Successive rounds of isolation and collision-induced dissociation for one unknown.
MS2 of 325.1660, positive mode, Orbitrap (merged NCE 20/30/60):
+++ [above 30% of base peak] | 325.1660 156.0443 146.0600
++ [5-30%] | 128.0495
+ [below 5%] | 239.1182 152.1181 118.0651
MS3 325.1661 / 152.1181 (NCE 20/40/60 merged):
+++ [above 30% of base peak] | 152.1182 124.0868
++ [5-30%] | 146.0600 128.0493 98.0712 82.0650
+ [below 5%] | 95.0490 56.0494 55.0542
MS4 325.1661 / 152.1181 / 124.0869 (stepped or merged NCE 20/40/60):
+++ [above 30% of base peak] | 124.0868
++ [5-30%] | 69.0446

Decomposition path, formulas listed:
C18H21N4O2+, minus C10H7NO2 gives C8H14N3+, minus C2H4 gives C6H10N3+
ADDUCT: [M+H]+
FORMULA: C18H20N4O2
SMILES: O=C(c1cncc2ccccc12)N1CCC(N2CCNC2=O)CC1
